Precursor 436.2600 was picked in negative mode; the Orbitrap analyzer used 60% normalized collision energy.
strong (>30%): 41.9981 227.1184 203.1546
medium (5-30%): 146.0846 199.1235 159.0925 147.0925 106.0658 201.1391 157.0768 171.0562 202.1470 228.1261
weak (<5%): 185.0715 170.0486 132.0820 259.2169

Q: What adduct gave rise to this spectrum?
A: [M-H]-
Q: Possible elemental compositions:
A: C18H36F5N3O3 (-0.9 ppm), C26H35N3O3 (-1.3 ppm), C17H37FN7O3P (-1.5 ppm), C19H32FN9O2 (+2.2 ppm), C16H36ClF4N7 (+3.6 ppm); 29 CHNOPSFCl formulas within 5 ppm
Q: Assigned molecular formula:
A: C26H35N3O3
Q: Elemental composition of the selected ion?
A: C26H34N3O3-
Q: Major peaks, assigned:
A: 227.1184 C14H15N2O-; 203.1546 C13H19N2-; 202.1470 C13H18N2-; 201.1391 C13H17N2-; 199.1235 C13H15N2-; 171.0562 C10H7N2O-; 106.0658 C7H8N-; 41.9981 CNO-
Q: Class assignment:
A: Benzenoids > Benzene and substituted derivatives > N-phenylureas
Q: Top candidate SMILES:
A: c1(NC(=O)Nc2ccc(C)cc2)cc(C2CC2C(=O)O)ccc1N(CC(C)C)CC(C)C
Q: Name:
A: IDO-IN-4
